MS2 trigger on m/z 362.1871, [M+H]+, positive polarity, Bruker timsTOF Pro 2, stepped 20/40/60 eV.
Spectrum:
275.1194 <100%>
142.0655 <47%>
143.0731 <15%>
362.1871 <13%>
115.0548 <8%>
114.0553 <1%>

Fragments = 275.1194 C18H15N2O+; 143.0731 C10H9N+; 142.0655 C10H8N+
Neutral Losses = C4H9NO (morpholine) to 275.1194
Formula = C22H23N3O2
Rdbe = 13
Smiles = Cc1cc(C(=O)N2CCOCC2)ccc1NCc1cnc2ccccc2c1
